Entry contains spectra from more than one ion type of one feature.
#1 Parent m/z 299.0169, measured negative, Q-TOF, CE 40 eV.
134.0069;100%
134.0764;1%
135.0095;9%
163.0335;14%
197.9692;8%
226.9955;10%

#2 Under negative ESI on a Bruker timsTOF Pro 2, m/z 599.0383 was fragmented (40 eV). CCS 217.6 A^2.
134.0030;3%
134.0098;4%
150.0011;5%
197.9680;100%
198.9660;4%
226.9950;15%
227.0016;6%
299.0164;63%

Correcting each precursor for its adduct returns 300.0242 from 299.0169 as [M-H]-, 300.0228 from 599.0383 as [2M-H]-.
1. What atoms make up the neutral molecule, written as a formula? C11H12N2O4S2
2. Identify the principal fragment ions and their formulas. from the [2M-H]- precursor, 299.0164 C11H11N2O4S2-; 226.9950 C8H7N2O2S2-; 197.9680 C7H4NO2S2-
3. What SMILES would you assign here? CC(C(=O)O)N(C)S(=O)(=O)c1cnc2ccsc2c1
